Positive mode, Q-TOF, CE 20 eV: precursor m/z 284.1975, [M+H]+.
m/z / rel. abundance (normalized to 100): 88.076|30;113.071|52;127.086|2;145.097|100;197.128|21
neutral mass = 283.1896
precursor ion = C14H26N3O3+
fragments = 197.128 C10H17N2O2+; 145.097 C6H13N2O2+; 113.071 C5H9N2O+; 88.076 C4H10NO+
formula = C14H25N3O3
rdbe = 4
groups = lactam, methoxy, urea
smiles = COCCN1CN(C(=O)NC2CCCC(C)C2)CC1=O
